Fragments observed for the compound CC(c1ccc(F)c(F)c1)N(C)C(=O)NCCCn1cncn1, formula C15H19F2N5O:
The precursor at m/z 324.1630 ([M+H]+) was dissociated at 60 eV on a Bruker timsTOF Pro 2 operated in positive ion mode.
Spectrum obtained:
70.0406 ... 5.5%; 75.0233 ... 11.9%; 91.0546 ... 17.2%; 95.0289 ... 5.5%; 101.0390 ... 100.0%; 110.0716 ... 16.5%; 115.0358 ... 14.3%; 115.0867 ... 13.4%; 121.0455 ... 37.4%; 129.0453 ... 7.6%; 139.0362 ... 8.8%; 141.0516 ... 64.1%
